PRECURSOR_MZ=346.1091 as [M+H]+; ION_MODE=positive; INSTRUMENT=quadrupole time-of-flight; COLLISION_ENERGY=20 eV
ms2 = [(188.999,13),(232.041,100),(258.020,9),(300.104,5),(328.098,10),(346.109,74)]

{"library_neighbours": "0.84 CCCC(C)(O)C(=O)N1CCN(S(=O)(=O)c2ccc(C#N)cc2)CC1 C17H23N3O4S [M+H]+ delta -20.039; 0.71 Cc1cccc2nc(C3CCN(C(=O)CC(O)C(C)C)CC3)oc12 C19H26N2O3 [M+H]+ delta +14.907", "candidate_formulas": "C15H21Cl2N3O2 (+2.1 ppm), C13H20ClN5O2S (-2.3 ppm), C13H25ClFNO2S2 (+5.5 ppm), C13H14F3N5O3 (-8.8 ppm); 79 CHNOPSFCl formulas within 10 ppm", "formula": "C15H21Cl2N3O2", "smiles": "CCCCC(O)C(=O)N1CCN(c2ncc(Cl)cc2Cl)CC1"}
